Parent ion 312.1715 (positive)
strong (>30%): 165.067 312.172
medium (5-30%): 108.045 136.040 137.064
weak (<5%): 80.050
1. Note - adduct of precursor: [M+H]+
2. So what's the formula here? C18H21N3O2
3. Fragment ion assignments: 165.067 C8H9N2O2+, 136.040 C7H6NO2+, 108.045 C6H6NO+, 80.050 C5H6N+
4. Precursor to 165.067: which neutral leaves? C10H13N
5. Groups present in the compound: amide; benzene ring
6. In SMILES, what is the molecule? Cc1nn(C)c(=O)c(C(=O)N2CC(C)Cc3ccccc32)c1C
7. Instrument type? Bruker timsTOF Pro 2
8. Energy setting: 20/40/60 eV combined
9. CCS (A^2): 165.8
